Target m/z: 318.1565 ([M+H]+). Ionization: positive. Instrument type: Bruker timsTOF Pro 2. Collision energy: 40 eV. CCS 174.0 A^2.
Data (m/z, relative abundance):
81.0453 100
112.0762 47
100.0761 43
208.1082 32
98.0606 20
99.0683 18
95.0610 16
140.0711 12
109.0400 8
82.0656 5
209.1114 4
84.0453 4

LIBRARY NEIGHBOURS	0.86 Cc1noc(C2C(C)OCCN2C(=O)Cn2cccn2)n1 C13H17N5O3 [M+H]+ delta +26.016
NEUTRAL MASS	317.1488
CANDIDATE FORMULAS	C15H19N5O3 (+1.4 ppm), C10H25FN3O5P (-7.4 ppm), C9H24ClN5O5 (+8.3 ppm); 31 CHNOPSFCl formulas within 10 ppm
FORMULA	C15H19N5O3
DIAGNOSTIC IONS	100.0761 = methylene-morpholinium
RDBE	9
SMILES	c1ccn(CC(=O)N2CCOC(C)C2c2nc(C3CC3)no2)n1
